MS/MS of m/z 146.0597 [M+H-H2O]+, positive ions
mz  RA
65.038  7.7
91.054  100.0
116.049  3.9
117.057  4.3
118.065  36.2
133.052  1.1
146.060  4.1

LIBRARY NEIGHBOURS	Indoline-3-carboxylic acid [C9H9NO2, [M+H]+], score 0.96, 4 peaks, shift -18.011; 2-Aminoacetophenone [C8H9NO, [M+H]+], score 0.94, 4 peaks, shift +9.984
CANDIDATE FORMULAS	C9H9NO2 (-2.1 ppm), C4H10ClN5 (+3.2 ppm)
FORMULA	C9H9NO2
SMILES	O=C(O)c1cccc2c1NCC2
INSTRUMENT	Orbitrap ID-X
COLLISION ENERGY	NCE 45%
